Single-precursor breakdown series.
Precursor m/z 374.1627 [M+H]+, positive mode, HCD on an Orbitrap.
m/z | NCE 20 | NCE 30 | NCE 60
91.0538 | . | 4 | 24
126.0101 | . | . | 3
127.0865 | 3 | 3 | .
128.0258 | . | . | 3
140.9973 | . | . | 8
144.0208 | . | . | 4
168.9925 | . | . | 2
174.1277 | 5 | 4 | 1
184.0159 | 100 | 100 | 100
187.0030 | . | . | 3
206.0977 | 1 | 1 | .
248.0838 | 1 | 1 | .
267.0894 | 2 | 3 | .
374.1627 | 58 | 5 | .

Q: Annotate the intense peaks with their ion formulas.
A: 184.0159 C8H7ClNO2+; 91.0538 C7H7+
Q: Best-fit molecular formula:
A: C20H24ClN3O2
Q: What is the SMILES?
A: COc1cc(N)c(Cl)cc1C(=O)NC1CCN(Cc2ccccc2)CC1
Q: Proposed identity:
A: Clebopride
